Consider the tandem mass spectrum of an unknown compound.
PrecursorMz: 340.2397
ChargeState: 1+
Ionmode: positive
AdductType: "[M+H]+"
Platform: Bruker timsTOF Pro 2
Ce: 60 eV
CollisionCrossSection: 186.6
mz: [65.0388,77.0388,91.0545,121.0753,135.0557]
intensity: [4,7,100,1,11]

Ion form [M+H]+; neutral M computed as 340.2397 - 1.0073 = 339.2324.
16 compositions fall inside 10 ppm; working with C21H29N3O (+4.0 ppm; RDBE 9).
Observed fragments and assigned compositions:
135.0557 C7H7N2O+, loss of C14H23N
91.0545 C7H7+, loss of C14H23N3O; benzyl/tropylium
77.0388 C6H5+, loss of C15H25N3O; phenyl
Fragment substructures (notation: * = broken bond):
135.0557 *C(=O)c1cc(C2CC2)n(*)n1
91.0545 *Cc1ccccc1
77.0388 *c1ccccc1
The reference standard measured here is N-benzyl-1-tert-butyl-5-cyclopropyl-N-(propan-2-yl)-1H-pyrazole-3-carboxamide, C21H29N3O, CC(C)N(Cc1ccccc1)C(=O)c1cc(C2CC2)n(C(C)(C)C)n1.
